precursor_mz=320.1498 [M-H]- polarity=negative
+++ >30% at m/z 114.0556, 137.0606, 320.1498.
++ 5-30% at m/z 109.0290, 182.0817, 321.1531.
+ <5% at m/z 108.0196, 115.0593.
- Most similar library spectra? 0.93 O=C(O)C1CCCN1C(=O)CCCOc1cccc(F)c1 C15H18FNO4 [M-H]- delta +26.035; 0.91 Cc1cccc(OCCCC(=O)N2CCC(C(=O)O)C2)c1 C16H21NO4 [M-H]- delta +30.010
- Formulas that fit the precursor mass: C17H23NO5 (-1.7 ppm), C18H24FNOS (+2.5 ppm), C18H27NS2 (-4.4 ppm), C15H20FN5O2 (-9.4 ppm); 27 CHNOPSFCl formulas within 10 ppm
- Composition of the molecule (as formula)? C17H23NO5
- Proposed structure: CCOc1ccccc1OCCCC(=O)N1CCCC1C(=O)O
- MS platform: Bruker timsTOF Pro 2
- Energy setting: 20 eV
- Collision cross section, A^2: 262.4
